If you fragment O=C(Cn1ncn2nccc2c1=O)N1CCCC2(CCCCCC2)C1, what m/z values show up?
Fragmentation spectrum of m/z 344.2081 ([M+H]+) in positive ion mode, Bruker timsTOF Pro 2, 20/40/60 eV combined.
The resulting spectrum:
strong (>30%): 344.209 [C18H26N5O2+] 168.176 [C11H22N+] 149.047 [C6H5N4O+] 95.025
medium (5-30%): 177.041 [C7H5N4O2+] 95.086 [C7H11+]
weak (<5%): 109.102 [C8H13+] 81.070 [C6H9+]
CCS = 181.2
